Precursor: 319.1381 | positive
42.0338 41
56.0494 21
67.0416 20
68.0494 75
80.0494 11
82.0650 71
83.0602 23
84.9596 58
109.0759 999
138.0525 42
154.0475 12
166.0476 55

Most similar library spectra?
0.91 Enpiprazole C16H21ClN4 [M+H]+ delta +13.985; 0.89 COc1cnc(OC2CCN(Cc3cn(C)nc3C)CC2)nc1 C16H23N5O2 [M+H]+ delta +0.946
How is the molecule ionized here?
[M+H]+
Formulas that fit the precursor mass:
C13H17F3N4O2 (+1.5 ppm), C13H25F3OS2 (+2.9 ppm), C11H22F3N2O3P (-3.7 ppm); 22 CHNOPSFCl formulas within 5 ppm
Which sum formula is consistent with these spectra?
C13H17F3N4O2
Which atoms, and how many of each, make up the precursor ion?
C13H18F3N4O2+
Inferred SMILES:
c1nn(C)cc1C(C)C(=O)N1CC(C(N)=O)C(C(F)(F)F)C1
MS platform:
Orbitrap ID-X
Energy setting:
NCE 60%
